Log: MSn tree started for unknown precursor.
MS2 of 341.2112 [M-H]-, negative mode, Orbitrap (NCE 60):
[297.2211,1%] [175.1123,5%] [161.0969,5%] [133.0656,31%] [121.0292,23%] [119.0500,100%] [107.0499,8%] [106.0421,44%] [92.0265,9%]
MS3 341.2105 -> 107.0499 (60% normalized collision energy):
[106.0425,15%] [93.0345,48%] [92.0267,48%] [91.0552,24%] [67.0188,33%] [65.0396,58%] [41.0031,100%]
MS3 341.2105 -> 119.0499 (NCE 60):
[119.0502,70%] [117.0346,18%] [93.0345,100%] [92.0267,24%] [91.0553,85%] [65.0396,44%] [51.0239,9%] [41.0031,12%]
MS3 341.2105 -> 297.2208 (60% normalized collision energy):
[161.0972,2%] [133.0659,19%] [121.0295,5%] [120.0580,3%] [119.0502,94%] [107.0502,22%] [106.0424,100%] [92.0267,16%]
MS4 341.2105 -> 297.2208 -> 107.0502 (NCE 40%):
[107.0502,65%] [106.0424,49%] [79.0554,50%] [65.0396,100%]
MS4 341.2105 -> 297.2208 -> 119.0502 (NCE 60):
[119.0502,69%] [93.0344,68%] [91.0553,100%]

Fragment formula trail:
C22H29O3- -(C15H22O2)-> C7H7O-
C22H29O3- -(C14H22O2)-> C8H7O-
C22H29O3- -(CO2)-> C21H29O- -(C14H22)-> C7H7O-
C22H29O3- -(CO2)-> C21H29O- -(C13H22)-> C8H7O-
formula: C22H30O3
class: Benzenoids > Benzene and substituted derivatives > Benzoic acids and derivatives
np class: Polyketides / Aromatic polyketides
smiles: C=CCC=CCC=CCCCCCCCc1cccc(O)c1C(=O)O
name: 2-Hydroxy-6-pentadeca-8,11,14-trienylbenzoic acid
